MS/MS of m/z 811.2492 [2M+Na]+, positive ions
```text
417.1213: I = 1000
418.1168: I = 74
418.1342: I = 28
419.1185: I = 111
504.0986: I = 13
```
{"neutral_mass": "394.1311", "formula": "C17H22N4O5S", "instrument": "Bruker timsTOF Pro 2", "collision_energy": "20 eV"}
